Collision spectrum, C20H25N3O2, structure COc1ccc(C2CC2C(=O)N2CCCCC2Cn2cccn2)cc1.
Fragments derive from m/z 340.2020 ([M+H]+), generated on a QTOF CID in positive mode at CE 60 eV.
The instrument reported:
[91.0554 72 C7H7+ / 115.0552 60 C9H7+ / 131.0503 50 C9H7O+ / 132.0579 71 C7H6N3+ / 142.0424 47 C8H4N3+ / 147.0815 56 C10H11O+ / 157.0661 30 C11H9O+ / 160.0528 100 C8H6N3O+]
Ion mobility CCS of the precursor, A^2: 188.3
